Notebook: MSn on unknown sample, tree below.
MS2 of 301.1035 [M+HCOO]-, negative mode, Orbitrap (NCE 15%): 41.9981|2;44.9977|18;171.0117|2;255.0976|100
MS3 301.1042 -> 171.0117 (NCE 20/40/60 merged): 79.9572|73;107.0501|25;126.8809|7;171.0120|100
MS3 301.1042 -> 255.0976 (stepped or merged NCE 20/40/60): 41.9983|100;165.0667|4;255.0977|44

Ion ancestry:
C12H17N2O7- -(CH2O2)-> C11H15N2O5-
Formula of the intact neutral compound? C11H16N2O5. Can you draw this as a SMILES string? CCc1cn(C2CC(O)C(CO)O2)c(=O)[nH]c1=O. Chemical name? edoxudine.
